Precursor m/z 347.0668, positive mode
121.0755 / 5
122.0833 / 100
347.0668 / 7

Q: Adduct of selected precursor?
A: [M+H-H2O]+
Q: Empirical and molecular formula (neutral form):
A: C14H15F3N2O4S
Q: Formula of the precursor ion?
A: C14H14F3N2O3S+
Q: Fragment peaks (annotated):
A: 122.0833 C7H10N2+, 121.0755 C7H9N2+
Q: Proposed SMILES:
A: Cn1cccc1C(O)CNS(=O)(=O)c1ccc(OC(F)(F)F)cc1
Q: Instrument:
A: Orbitrap ID-X
Q: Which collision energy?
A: 15% (normalized)
